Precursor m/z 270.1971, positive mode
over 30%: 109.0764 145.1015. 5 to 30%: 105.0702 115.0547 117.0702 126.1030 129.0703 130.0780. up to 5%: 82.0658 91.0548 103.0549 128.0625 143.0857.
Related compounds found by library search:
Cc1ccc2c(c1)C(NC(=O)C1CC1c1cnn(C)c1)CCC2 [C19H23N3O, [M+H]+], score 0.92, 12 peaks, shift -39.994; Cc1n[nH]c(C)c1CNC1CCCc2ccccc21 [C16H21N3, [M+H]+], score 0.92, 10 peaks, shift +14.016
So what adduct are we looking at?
[M+H]+
Computed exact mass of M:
269.1892
Possible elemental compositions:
C17H23N3 (+2.3 ppm), C16H28ClN (-4.5 ppm), C11H25F2N3O2 (-6.2 ppm); 5 CHNOPSFCl formulas within 10 ppm
Suggest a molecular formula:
C17H23N3
Main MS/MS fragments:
145.1015 C11H13+, 109.0764 C6H9N2+, 105.0702 C8H9+
Note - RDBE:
8
Please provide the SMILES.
Cc1ccc2c(c1)C(NCc1c(C)n[nH]c1C)CCC2
Known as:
(1R)-N-[(3,5-dimethyl-1H-pyrazol-4-yl)methyl]-7-methyl-1,2,3,4-tetrahydronaphthalen-1-amine
Instrument:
Bruker timsTOF Pro 2
CE:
20/40/60 eV combined
Collision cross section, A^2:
251.2
